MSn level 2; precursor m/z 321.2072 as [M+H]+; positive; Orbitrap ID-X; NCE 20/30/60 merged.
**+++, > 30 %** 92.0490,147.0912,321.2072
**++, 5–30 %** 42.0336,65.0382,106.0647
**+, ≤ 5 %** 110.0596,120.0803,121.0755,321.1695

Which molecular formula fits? C20H24N4
Detected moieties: tertiary amine; benzene ring; pyridine; imidazole
SMILES: CC(C)(C)c1nc2ccccc2n1C1CN(Cc2cccnc2)C1
Name: 2-tert-butyl-1-{1-[(pyridin-3-yl)methyl]azetidin-3-yl}-1H-1,3-benzodiazole
